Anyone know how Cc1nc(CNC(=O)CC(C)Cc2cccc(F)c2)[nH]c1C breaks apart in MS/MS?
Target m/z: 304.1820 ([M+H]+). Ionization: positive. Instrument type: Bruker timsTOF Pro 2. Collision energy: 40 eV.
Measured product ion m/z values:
97.076 25 C5H9N2+
109.045 108 C7H6F+
109.077 999
161.077 24 C11H10F+
179.087 22 C11H12FO+
CCS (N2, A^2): 168.1
